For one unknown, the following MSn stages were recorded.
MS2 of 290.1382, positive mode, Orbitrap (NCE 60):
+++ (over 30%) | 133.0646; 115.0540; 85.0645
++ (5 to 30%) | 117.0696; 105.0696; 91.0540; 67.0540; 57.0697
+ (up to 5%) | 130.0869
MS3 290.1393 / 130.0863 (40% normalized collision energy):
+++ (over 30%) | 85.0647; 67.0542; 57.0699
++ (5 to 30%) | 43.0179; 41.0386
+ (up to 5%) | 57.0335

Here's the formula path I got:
C16H20NO4+, minus C10H8O2 gives C6H12NO2+
Give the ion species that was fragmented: [M+H]+. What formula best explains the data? C16H19NO4. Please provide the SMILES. O=C(NC1(C(=O)O)CCc2ccccc21)C1CCCCO1.
